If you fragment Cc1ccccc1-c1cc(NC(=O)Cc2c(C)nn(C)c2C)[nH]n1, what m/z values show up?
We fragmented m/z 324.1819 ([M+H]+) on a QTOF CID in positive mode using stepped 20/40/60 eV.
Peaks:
m/z (Th) & Relative & Annotation \\
82.0659 & 3 &  \\
91.0546 & 2 & C7H7+ \\
117.0576 & 2 &  \\
123.0920 & 100 & C7H11N2+ \\
132.0810 & 3 &  \\
151.0870 & 35 & C8H11N2O+ \\
174.1030 & 32 & C10H12N3+ \\
324.1822 & 70 & C18H22N5O+ \\
